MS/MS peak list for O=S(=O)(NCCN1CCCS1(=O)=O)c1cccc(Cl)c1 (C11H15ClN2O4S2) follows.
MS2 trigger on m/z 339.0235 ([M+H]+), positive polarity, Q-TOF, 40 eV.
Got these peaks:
|m/e|I|ion|
|---:|---:|---:|
|84.0815|116|C5H10N+|
|111.0001|999|C6H4Cl+|
|120.0120|30|C3H6NO2S+|
|129.0114|27|C4H5N2OS+|
|134.0277|136|C4H8NO2S+|
|139.0063|97||
|148.0433|264|C5H10NO2S+|
|174.9619|270|C6H4ClO2S+|
|218.0044|72|C8H9ClNO2S+|
